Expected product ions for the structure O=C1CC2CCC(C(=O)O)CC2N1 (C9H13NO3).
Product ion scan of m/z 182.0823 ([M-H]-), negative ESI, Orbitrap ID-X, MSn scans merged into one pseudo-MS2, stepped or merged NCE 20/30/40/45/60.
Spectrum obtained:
41.998 7
52.019 2
58.029 9
108.045 9
136.076 30
138.092 45
182.082 100
